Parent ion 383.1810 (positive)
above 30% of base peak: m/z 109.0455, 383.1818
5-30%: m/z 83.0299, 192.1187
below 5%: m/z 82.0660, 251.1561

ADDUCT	[M+H]+
FORMULA	C19H27FN2O3S
FRAGMENTS	192.1187 C12H15FN+, 109.0455 C7H6F+, 82.0660 C5H8N+
SMILES	O=C(CS(=O)(=O)C1CCCC1)NC1CCN(Cc2ccc(F)cc2)CC1
INSTRUMENT	Bruker timsTOF Pro 2
COLLISION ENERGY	20/40/60 eV combined
CCS	189.4
